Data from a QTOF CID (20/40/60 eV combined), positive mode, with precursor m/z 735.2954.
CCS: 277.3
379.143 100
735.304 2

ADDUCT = [2M+Na]+
FORMULA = C20H21FN2O3
PRECURSOR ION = C40H42F2N4NaO6+
